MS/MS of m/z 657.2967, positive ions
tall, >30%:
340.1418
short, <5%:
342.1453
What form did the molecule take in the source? [2M+Na]+. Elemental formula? C17H20FN3O2. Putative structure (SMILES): c1cnn(CC2CCCN2C(=O)CCOc2ccc(F)cc2)c1. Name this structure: 3-(4-fluorophenoxy)-1-{2-[(1H-pyrazol-1-yl)methyl]pyrrolidin-1-yl}propan-1-one. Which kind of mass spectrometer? Bruker timsTOF Pro 2. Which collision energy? 60 eV. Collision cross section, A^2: 238.9.
